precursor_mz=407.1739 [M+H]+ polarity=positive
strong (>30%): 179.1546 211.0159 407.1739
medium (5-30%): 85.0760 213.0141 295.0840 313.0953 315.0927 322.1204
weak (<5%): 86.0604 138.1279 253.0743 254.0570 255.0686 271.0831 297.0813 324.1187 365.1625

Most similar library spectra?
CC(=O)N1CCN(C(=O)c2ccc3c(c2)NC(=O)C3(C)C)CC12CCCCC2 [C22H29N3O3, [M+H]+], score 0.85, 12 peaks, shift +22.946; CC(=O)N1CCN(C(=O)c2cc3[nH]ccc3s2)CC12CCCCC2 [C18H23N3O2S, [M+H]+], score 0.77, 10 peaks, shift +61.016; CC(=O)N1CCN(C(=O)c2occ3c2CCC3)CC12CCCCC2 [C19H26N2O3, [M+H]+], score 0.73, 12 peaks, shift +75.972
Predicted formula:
C21H27ClN2O4
Functional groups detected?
amide; benzene ring; piperazine; aryl chloride
Identify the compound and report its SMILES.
CC(=O)N1CCN(C(=O)c2cc(Cl)c3c(c2)OCCCO3)CC12CCCCC2
Instrument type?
Bruker timsTOF Pro 2
Collision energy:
20 eV
Collision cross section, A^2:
197.4
